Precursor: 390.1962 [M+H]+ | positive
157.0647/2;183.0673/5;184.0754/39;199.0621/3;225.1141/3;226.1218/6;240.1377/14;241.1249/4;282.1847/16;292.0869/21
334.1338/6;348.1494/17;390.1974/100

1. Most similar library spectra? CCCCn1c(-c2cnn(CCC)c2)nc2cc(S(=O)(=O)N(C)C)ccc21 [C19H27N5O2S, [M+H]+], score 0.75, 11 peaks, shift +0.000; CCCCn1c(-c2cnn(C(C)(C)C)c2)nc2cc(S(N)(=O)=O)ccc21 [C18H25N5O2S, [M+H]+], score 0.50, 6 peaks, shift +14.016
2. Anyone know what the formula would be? C19H27N5O2S
3. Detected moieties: sulfonamide, benzene ring, imidazole, pyrazole
4. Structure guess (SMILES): CN(C)S(=O)(=O)c1ccc2c(c1)nc(-c1cnn(C(C)C)c1)n2CCCC
5. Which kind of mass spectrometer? Bruker timsTOF Pro 2
6. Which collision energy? stepped 20/40/60 eV
7. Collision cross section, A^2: 202.7
